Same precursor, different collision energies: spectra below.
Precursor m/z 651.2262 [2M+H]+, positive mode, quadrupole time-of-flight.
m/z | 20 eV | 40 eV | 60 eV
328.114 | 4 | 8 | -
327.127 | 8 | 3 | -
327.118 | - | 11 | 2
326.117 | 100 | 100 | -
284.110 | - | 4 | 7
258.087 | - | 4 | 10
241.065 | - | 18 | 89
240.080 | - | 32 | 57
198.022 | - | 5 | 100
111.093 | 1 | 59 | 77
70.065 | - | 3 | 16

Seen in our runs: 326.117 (C14H20N3O4S+) tops the low-energy scan, 198.022 (C8H8NO3S+) tops the high-energy scan.
What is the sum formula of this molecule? C14H19N3O4S. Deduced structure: CC1CC(=O)NCCN1C(=O)c1ccc(S(=O)(=O)NC)cc1.
